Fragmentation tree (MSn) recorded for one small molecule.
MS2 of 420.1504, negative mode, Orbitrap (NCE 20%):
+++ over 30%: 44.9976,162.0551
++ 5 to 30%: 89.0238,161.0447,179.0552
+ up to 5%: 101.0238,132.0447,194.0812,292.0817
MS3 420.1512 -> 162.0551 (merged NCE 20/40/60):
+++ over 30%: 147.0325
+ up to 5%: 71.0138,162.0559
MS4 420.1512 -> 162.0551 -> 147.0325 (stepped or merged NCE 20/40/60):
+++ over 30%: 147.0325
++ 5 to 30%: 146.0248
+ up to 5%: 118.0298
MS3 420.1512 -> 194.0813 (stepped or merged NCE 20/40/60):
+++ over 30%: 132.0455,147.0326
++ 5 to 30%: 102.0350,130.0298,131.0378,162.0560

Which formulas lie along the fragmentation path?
C17H26NO11- -(C8H18O9)-> C9H8NO2- -(CH3)-> C8H5NO2-
C17H26NO11- -(C7H14O8)-> C10H12NO3-
Anyone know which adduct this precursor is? [M+HCOO]-. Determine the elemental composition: C16H25NO9. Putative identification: Simmondsin. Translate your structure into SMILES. COC1CC(OC2OC(CO)C(O)C(O)C2O)C(=CC#N)C(O)C1OC. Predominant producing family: Simmondsiaceae.
